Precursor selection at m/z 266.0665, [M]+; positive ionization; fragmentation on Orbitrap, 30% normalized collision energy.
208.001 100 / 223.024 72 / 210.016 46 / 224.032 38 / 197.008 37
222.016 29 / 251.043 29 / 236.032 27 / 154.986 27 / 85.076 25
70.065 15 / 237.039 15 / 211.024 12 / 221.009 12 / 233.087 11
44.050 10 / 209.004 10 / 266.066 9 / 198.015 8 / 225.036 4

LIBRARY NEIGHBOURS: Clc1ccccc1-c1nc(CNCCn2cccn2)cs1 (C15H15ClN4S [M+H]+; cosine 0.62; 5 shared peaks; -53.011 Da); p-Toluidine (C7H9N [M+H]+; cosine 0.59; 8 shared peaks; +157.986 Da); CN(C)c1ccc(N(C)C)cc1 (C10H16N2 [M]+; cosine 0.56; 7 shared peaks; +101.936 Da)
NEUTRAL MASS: 266.0660
FORMULA: C11H14N4S2
FRAGMENTS: 223.024 C9H9N3S2+; 210.016 C8H8N3S2+; 208.001 C8H6N3S2+
NAME: ZERENEX ZXG007313
SMILES: c1csc(C2=NN=C(N3CCNCC3)SC2)c1
